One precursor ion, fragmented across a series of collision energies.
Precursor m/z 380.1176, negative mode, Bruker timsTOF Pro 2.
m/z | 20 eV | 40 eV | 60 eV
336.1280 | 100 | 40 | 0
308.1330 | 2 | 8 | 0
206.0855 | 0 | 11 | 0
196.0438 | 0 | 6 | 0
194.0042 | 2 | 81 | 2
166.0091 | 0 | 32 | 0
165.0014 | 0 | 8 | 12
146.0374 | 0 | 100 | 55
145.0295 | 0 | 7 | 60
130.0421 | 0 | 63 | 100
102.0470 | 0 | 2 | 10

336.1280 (C17H22NO4S-) dominates at low energy and 130.0421 (C9H6O-) at high energy.
{"adduct": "[M-H]-", "fragments": "336.1280 C17H22NO4S-, 206.0855 C8H16NO3S-, 194.0042 C9H6O3S-, 166.0091 C8H6O2S-, 165.0014 C8H5O2S-, 146.0374 C9H6O2-, 145.0295 C9H5O2-, 130.0421 C9H6O-", "formula": "C18H23NO6S", "name": "5-[(4-methoxycyclohexyl)(methyl)sulfamoyl]-3-methyl-1-benzofuran-2-carboxylic acid", "smiles": "COC1CCC(N(C)S(=O)(=O)c2ccc3oc(C(=O)O)c(C)c3c2)CC1"}
